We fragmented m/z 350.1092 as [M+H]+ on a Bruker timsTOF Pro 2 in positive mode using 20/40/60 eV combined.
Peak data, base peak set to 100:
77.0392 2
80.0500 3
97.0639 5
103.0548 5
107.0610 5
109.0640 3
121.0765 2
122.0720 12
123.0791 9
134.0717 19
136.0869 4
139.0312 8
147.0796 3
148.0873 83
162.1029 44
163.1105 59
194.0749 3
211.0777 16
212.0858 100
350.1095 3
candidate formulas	C9H22Cl2FN7S (+0.2 ppm), C17H20ClN3OS (+1.0 ppm), C16H20N3O2PS (+1.5 ppm), C16H25Cl2NOS (-4.2 ppm); 86 CHNOPSFCl formulas within 10 ppm
formula	C17H20ClN3OS
smiles	CC(c1ccc(Cl)cc1)S(=O)Cc1nnc(C2CC2)n1C1CC1
